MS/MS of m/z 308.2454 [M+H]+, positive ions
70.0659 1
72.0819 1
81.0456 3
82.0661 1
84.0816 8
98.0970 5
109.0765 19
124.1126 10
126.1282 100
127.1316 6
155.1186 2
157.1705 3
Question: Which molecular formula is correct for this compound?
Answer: C16H29N5O
Question: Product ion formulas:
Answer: 126.1282 C8H16N+; 124.1126 C8H14N+; 109.0765 C6H9N2+; 98.0970 C6H12N+; 84.0816 C5H10N+
Question: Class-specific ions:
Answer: 84.0816 = tetrahydropyridinium (piperidine type)
Question: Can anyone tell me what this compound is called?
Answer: 3-[(1-ethyl-1H-pyrazol-3-yl)methyl]-1-methyl-1-(1-propylpiperidin-4-yl)urea
Question: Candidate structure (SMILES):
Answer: CCCN1CCC(N(C)C(=O)NCc2ccn(CC)n2)CC1
Question: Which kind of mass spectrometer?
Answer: Bruker timsTOF Pro 2
Question: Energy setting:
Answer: 40 eV
Question: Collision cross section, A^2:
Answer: 178.9
